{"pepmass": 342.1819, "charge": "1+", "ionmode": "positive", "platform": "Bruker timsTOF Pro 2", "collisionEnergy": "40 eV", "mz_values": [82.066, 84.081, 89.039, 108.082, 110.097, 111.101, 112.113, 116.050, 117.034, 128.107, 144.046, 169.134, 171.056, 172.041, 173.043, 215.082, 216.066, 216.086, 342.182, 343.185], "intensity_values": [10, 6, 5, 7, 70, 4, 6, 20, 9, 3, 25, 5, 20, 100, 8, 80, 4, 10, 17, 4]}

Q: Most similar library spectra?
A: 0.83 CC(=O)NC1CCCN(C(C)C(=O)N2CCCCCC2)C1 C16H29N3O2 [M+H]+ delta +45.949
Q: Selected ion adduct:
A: [M+H]+
Q: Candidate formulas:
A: C19H23N3O3 (+2.0 ppm), C16H30ClF2NS (-2.7 ppm), C14H24ClN7O (+4.5 ppm), C14H29F2N3S2 (-7.2 ppm), C12H28FN5OS2 (+7.9 ppm); 42 CHNOPSFCl formulas within 10 ppm
Q: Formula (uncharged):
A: C19H23N3O3
Q: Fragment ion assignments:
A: 215.082 C12H11N2O2+, 172.041 C10H6NO2+, 171.056 C10H7N2O+, 144.046 C9H6NO+, 116.050 C8H6N+, 110.097 C7H12N+, 108.082 C7H10N+, 82.066 C5H8N+
Q: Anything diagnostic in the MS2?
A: 84.081 = tetrahydropyridinium (piperidine type)
Q: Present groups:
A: amide; tertiary amine; benzene ring; piperidine; morpholine
Q: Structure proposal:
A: C12CCN(CC)CC1N(C(=O)c1ocnc1-c1ccccc1)CCO2
